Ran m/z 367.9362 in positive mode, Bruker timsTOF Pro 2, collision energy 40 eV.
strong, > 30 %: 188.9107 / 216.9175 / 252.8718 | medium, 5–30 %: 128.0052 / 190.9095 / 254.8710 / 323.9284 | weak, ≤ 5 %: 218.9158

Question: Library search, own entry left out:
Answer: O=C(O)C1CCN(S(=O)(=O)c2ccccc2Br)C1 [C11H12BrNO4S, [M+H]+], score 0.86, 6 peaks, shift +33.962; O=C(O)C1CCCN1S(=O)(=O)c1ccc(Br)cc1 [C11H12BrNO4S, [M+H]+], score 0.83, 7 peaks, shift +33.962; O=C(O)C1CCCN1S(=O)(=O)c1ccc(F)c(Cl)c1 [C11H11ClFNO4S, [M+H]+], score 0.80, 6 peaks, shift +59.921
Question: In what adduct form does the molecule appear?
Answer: [M+H]+
Question: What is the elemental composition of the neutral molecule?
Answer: C11H11BrClNO4S
Question: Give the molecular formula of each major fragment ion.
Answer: 252.8718 C6H3BrClO2S+, 188.9107 C6H3BrCl+
Question: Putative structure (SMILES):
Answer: O=C(O)C1CCCN1S(=O)(=O)c1cccc(Br)c1Cl
Question: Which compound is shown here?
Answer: 1-(3-bromo-2-chlorobenzenesulfonyl)pyrrolidine-2-carboxylic acid
